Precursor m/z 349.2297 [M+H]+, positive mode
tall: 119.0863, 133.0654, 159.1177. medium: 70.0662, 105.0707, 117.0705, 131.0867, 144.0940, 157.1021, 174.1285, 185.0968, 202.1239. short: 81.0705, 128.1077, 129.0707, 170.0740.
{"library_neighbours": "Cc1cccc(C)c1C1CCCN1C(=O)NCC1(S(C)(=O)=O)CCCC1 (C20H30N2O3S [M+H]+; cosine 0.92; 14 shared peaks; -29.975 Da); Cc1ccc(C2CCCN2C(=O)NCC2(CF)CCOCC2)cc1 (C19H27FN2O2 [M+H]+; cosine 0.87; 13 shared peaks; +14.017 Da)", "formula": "C20H29FN2O2", "diagnostic_ions": "70.0662 = pyrrolinium (proline/pyrrolidine immonium)", "rdbe": "7", "smiles": "Cc1cccc(C)c1C1CCCN1C(=O)NCC1(CF)CCOCC1", "name": "2-(2,6-dimethylphenyl)-N-{[4-(fluoromethyl)oxan-4-yl]methyl}pyrrolidine-1-carboxamide", "instrument": "Bruker timsTOF Pro 2", "collision_energy": "40 eV", "ccs": "177.1"}
